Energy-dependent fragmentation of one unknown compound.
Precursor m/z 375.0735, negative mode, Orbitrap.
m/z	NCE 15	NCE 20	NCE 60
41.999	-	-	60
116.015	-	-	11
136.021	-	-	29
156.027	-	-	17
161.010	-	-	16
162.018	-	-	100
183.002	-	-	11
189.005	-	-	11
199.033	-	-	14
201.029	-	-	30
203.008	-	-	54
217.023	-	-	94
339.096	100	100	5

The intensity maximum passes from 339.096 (C16H14F3N2O3-) at low energy to 162.018 (C6H3F3NO-) at high energy.
- Precursor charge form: [M+Cl]-
- Which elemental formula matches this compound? C16H15F3N2O3
- Deduced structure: c1(C(F)(F)F)cc(C(=O)NCC(C)(O)c2ccccc2)c[nH]c1=O
